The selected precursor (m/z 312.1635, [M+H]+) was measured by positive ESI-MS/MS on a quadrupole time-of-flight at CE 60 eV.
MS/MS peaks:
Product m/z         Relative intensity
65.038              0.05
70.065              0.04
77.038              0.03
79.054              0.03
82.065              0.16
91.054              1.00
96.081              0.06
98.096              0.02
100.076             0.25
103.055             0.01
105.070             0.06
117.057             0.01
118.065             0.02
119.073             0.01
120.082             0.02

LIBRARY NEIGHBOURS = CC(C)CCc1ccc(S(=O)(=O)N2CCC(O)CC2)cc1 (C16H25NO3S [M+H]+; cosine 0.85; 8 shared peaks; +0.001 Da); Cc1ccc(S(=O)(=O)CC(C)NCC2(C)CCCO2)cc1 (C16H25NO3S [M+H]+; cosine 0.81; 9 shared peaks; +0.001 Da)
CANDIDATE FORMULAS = C16H25NO3S (+2.3 ppm), C11H26ClN5OS (+5.0 ppm), C13H29NO3S2 (-8.6 ppm); 23 CHNOPSFCl formulas within 10 ppm
FORMULA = C16H25NO3S
PRECURSOR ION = C16H26NO3S+
FRAGMENTS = 100.076 C5H10NO+, 96.081 C6H10N+, 82.065 C5H8N+
DIAGNOSTIC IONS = 77.038 = phenyl
GROUPS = alcohol, sulfonamide, benzene ring, piperidine
SMILES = CC1CC(O)CCN1S(=O)(=O)c1ccccc1C(C)(C)C
